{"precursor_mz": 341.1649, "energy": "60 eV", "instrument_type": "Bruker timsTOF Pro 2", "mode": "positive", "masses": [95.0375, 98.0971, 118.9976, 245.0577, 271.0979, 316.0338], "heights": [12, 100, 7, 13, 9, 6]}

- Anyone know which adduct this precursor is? [M+H]+
- Monoisotopic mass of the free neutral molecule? 340.1569
- Give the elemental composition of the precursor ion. C15H25N4O3S+
- Peak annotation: 98.0971 C6H12N+
- Which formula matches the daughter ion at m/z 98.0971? C6H12N+
- What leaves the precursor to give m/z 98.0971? C9H13N3O3S
- Give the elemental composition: C15H24N4O3S
- Rings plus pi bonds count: 6
- Which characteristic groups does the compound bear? amide; sulfonamide; piperidine; pyrazole
- Top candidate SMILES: c1(C)cnn(CC2CCCCN2C(=O)CN2CCCS2(=O)=O)c1
